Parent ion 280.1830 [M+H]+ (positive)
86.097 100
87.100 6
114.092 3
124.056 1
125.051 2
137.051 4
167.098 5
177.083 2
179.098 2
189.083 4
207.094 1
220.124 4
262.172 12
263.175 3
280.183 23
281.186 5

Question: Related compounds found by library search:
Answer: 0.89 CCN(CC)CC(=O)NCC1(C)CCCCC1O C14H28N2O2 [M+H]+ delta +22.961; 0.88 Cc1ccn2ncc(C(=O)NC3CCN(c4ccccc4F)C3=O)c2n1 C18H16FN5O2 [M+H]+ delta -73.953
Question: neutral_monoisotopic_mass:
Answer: 279.1747
Question: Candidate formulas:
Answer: C12H23F2N3O2 (-0.4 ppm), C17H26ClN (+1.2 ppm), C13H27FNO2P (-2.2 ppm), C15H22FN3O (+3.7 ppm), C12H26FN3OS (-8.4 ppm); 9 CHNOPSFCl formulas within 10 ppm
Question: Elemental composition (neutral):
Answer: C15H22FN3O
Question: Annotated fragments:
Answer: 262.172 C15H21FN3+; 189.083 C11H10FN2+; 167.098 C9H12FN2+; 137.051 C7H6FN2+; 86.097 C5H12N+
Question: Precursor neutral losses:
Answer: H2O (water) to 262.172
Question: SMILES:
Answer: CC(C)N(C)CC(=O)Nc1c(F)cccc1NC1CC1
Question: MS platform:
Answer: Bruker timsTOF Pro 2
Question: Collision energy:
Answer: 20/40/60 eV combined
Question: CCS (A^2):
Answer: 166.0
